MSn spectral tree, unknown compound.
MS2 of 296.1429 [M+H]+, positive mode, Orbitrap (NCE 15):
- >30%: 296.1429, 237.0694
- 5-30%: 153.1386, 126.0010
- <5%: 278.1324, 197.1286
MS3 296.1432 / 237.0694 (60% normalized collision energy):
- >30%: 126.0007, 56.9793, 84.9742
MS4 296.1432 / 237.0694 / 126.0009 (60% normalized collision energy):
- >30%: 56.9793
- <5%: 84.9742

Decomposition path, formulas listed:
C14H22N3O2S+, minus C3H9N gives C11H13N2O2S+, minus C6H9NO gives C5H4NOS+
1. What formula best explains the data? C14H21N3O2S
2. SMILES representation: CCCNC(=O)C1CCCN(C(=O)c2csnc2C)C1
3. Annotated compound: 1-(3-methyl-1,2-thiazole-4-carbonyl)-N-propylpiperidine-3-carboxamide
